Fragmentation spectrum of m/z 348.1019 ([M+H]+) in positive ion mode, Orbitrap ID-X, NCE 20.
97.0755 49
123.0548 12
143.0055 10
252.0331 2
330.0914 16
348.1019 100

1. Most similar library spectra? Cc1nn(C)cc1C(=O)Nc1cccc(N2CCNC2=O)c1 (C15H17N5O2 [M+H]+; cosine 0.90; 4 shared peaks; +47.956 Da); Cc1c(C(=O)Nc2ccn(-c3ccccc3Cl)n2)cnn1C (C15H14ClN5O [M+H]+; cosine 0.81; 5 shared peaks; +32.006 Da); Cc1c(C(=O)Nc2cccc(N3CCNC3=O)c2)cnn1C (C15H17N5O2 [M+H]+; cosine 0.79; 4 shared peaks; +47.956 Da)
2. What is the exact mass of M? 347.0949
3. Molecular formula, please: C16H15ClFN5O
4. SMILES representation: c1cc(NC(=O)c2cn(C)nc2C)nn1Cc1c(F)cccc1Cl
